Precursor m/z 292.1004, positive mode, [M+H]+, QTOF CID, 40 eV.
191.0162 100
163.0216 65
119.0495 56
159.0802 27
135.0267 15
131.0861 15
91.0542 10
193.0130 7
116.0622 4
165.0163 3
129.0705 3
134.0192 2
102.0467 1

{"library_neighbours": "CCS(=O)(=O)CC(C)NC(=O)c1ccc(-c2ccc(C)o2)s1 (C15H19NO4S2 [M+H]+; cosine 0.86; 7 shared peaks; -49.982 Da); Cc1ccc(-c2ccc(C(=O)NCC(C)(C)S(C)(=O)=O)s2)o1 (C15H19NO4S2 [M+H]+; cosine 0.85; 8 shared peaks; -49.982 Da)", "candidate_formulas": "C7H19ClFN5O2S (-0.3 ppm), C15H17NO3S (+0.7 ppm), C15H15ClFN3 (-2.5 ppm), C10H17F4NO2S (+5.2 ppm), C13H16F3NOS (+9.1 ppm); 32 CHNOPSFCl formulas within 10 ppm", "formula": "C15H17NO3S", "groups": "amide, alcohol, furan, thiophene", "name": "N-{[1-(hydroxymethyl)cyclopropyl]methyl}-5-(5-methylfuran-2-yl)thiophene-2-carboxamide", "smiles": "Cc1ccc(-c2ccc(C(=O)NCC3(CO)CC3)s2)o1"}
